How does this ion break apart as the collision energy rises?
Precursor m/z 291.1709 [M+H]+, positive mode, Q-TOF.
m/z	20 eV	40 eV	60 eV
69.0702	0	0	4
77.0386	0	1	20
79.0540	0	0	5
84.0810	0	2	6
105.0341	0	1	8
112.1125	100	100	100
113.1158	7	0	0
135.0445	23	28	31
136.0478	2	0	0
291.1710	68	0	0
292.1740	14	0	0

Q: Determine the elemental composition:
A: C16H22N2O3
Q: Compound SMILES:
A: O1COc2ccc(CNC(=O)C(C)N3CCCCC3)cc21
